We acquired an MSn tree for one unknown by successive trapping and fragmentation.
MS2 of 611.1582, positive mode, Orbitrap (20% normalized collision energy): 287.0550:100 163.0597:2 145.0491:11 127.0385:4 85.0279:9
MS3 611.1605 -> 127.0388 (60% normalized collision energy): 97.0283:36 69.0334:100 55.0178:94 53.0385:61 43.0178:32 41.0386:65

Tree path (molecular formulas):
C27H31O16+ -(C21H24O13)-> C6H7O3+
- Fragmented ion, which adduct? [M+H]+
- Best-fit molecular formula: C27H30O16
- Identify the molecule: Kaempferol 3-O-gentiobioside
- What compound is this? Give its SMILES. O=c1c(OC2OC(COC3OC(CO)C(O)C(O)C3O)C(O)C(O)C2O)c(-c2ccc(O)cc2)oc2cc(O)cc(O)c12
